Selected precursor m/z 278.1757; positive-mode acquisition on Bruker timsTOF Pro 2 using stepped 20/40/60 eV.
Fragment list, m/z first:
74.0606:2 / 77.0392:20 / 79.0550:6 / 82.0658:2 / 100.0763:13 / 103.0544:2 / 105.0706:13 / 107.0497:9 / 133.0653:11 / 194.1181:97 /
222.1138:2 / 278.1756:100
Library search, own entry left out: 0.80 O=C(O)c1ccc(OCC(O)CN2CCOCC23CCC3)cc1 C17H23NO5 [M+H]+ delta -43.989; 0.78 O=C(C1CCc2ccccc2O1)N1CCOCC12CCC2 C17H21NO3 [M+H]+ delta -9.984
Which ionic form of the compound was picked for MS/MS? [M+H]+
Calc. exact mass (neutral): 277.1678
Chemical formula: C16H23NO3
Which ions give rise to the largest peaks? 194.1181 C11H16NO2+, 105.0706 C8H9+, 77.0392 C6H5+
Are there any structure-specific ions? 100.0763 = methylene-morpholinium, 77.0392 = phenyl
Detected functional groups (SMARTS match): alcohol, tertiary amine, benzene ring, morpholine
Structural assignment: OC(COc1ccccc1)CN1CCOCC1C1CC1
